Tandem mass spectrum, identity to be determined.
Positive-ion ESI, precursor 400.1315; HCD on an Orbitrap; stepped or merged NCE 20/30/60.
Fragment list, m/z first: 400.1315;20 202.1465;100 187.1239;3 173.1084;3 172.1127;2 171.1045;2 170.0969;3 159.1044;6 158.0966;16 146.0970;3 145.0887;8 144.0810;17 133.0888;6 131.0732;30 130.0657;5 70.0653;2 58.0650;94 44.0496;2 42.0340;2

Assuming [M+H]+, subtracting the adduct gives 400.1315 - 1.0073 = 399.1242 Da for the neutral.
Formula: C18H20F3N3O2S, +3.5 ppm, RDBE 9 (one of 77 candidates at 5 ppm).
Fragments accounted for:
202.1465 C13H18N2+, loss of C5H3F3NO2S
159.1044 C11H13N+, loss of C7H8F3N2O2S
158.0966 C11H12N+, loss of C7H9F3N2O2S
146.0970 C10H12N+, loss of C8H9F3N2O2S
145.0887 C10H11N+, loss of C8H10F3N2O2S
144.0810 C10H10N+, loss of C8H11F3N2O2S
133.0888 C9H11N+, loss of C9H10F3N2O2S
131.0732 C9H9N+, loss of C9H12F3N2O2S
58.0650 C3H8N+, loss of C15H13F3N2O2S
Fragment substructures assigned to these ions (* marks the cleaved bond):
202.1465 *N1c2ccc(C)cc2C2CN(C)CCC21
Output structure c1c(S(=O)(=O)N2c3ccc(C)cc3C3CN(C)CCC32)c[nH]c1C(F)(F)F, formula C18H20F3N3O2S.
